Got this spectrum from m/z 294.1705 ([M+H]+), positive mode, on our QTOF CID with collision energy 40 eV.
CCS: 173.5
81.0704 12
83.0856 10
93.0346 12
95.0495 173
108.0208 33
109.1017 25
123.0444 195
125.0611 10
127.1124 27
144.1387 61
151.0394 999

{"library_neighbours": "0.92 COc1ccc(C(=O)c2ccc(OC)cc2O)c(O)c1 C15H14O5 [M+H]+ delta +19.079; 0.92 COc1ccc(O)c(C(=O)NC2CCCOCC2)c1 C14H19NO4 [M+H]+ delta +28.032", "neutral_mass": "293.1627", "candidate_formulas": "C9H23N7O2S (-0.6 ppm), C16H23NO4 (+1.8 ppm), C9H20F5N5 (-2.3 ppm), C10H24N5O3P (+5.3 ppm), C16H24ClN3 (-9.0 ppm); 14 CHNOPSFCl formulas within 10 ppm", "formula": "C16H23NO4", "groups": "amide; phenol; methoxy; benzene ring", "smiles": "COc1ccc(O)c(C(=O)NCCC2CCOC(C)C2)c1"}
